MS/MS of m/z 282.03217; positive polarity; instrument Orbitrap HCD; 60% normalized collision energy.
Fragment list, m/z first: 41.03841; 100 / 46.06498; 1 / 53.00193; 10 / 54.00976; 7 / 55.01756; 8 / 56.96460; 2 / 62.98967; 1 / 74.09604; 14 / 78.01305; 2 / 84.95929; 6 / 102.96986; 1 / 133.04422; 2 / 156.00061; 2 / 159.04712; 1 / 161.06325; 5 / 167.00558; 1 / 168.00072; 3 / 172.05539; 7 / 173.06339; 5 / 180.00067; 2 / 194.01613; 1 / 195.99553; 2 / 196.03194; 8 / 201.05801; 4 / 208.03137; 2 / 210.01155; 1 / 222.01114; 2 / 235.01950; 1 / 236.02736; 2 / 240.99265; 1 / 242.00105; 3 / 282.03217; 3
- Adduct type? [M+H]+
- The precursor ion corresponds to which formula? C13H10ClFNO3+
- Base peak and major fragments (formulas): 242.00105 C10H6ClFNO3+; 201.05801 C12H8FNO+; 196.03194 C10H8ClFN+; 173.06339 C11H8FN+; 172.05539 C11H7FN+; 168.00072 C8H4ClFN+; 41.03841 C3H5+
- m/z 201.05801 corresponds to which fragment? C12H8FNO+
- What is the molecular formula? C13H9ClFNO3
- What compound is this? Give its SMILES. O=C(O)c1cn(C2CC2)c2cc(Cl)c(F)cc2c1=O
